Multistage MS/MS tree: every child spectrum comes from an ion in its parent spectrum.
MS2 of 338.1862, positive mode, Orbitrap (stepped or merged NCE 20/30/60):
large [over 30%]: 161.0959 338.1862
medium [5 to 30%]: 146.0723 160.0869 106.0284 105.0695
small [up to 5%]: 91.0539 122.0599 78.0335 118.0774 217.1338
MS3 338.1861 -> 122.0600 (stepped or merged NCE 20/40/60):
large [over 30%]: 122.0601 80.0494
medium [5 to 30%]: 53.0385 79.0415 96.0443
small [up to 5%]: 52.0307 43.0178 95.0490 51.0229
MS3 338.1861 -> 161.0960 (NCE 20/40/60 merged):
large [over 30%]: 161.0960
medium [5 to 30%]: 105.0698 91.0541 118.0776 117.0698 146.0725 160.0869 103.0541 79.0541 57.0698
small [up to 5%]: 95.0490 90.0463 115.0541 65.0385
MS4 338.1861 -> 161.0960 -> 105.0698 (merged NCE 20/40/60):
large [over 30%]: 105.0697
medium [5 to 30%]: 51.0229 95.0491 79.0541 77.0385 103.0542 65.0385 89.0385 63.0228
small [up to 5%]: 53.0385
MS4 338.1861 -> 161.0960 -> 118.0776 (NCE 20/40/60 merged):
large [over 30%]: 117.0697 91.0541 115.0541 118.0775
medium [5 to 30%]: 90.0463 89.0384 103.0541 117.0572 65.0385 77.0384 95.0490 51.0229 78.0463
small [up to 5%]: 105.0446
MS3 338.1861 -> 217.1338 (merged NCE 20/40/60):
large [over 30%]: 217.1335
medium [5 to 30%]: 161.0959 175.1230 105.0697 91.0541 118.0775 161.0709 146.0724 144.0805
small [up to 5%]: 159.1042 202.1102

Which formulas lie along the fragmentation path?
C20H24N3O2+ -(C13H16N2O)-> C7H8NO+
C20H24N3O2+ -(C9H11N3O)-> C11H13O+ -(C3H4O)-> C8H9+
C20H24N3O2+ -(C9H11N3O)-> C11H13O+ -(C2H3O)-> C9H10+
C20H24N3O2+ -(C7H7NO)-> C13H17N2O+
1. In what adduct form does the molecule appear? [M+H]+
2. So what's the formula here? C20H23N3O2
3. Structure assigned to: 1-(4-tert-butylbenzoyl)-3-methyl-5-(3-pyridinyl)-4,5-dihydro-1H-pyrazol-5-ol
4. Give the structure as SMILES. CC1=NN(C(=O)c2ccc(C(C)(C)C)cc2)C(O)(c2cccnc2)C1
